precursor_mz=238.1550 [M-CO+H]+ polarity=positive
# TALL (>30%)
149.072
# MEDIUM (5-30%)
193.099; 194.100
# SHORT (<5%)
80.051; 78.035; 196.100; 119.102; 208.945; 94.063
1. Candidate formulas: C13H19N3O3 (0.0 ppm), C11H24NO4P (-6.2 ppm), C13H22ClF2N (+6.6 ppm); 10 CHNOPSFCl formulas within 10 ppm
2. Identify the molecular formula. C13H19N3O3
3. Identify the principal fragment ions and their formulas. 193.099 C10H13N2O2+, 149.072 C8H9N2O+
4. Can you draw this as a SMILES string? CC1Cc2c(C(=O)NC3COC3)nn(C)c2C(C)O1
5. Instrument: Bruker timsTOF Pro 2
6. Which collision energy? 40 eV
7. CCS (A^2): 152.2
